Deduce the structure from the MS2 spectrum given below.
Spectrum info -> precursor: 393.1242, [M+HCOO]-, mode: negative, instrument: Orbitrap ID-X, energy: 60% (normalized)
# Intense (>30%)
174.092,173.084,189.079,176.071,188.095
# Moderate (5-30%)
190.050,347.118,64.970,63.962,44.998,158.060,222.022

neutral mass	348.1256
precursor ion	C17H21N4O5S-
fragments	347.118 C16H19N4O3S-; 174.092 C11H12NO-; 64.970 HO2S-; 63.962 O2S-
neutral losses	CH2O2 (formic acid from the adduct) to 347.118
formula	C16H20N4O3S
rdbe	9
groups	lactam, sulfonamide, benzene ring, pyrazole
smiles	Cn1ccc(CNS(=O)(=O)c2ccc3c(c2)C(C)(C)CC(=O)N3)n1
